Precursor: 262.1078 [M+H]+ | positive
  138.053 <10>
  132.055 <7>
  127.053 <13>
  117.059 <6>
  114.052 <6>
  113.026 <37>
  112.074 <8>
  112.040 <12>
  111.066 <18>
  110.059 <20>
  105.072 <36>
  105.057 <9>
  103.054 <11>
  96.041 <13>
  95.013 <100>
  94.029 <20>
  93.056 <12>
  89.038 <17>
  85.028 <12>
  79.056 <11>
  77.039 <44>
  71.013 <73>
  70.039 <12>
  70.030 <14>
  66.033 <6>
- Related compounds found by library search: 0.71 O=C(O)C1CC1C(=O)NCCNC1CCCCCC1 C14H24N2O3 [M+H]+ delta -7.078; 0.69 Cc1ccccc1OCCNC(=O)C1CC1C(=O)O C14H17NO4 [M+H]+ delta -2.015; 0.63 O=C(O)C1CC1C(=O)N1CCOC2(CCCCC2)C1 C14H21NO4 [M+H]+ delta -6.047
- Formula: C14H15NO4
- Structure, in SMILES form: O=C(O)C1CC1C(=O)N1CCOc2ccccc2C1
- Instrument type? Bruker timsTOF Pro 2
- CE: 60 eV
- CCS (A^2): 157.3
